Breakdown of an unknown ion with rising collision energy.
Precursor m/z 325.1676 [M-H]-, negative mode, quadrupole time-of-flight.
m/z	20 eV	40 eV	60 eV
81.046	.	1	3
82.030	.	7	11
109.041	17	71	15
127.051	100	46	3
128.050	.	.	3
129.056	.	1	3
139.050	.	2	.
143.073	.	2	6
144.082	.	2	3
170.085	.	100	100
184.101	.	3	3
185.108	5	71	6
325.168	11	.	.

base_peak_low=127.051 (C5H7N2O2-); base_peak_high=170.085 (C11H10N2-)
Fragments: 185.108 C12H13N2-; 170.085 C11H10N2-; 127.051 C5H7N2O2-; 109.041 C5H5N2O-; 82.030 C4H4NO-
Formula: C18H22N4O2
Smiles: N1C(=O)CCC1C(=O)NCCc1ccc(-n2nc(C)cc2C)cc1
